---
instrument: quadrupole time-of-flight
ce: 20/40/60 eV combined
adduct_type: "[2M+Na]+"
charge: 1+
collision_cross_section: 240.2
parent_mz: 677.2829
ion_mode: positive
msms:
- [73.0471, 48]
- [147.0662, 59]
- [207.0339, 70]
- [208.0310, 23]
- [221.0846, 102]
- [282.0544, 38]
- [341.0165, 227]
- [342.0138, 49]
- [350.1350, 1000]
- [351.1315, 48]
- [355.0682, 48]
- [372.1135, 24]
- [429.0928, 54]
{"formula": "C19H21NO4", "precursor_ion": "C38H42N2NaO8+", "rdbe": "10", "smiles": "CC1(C(=O)O)CCN(C(=O)CCc2ccc(-c3ccccc3)o2)C1"}
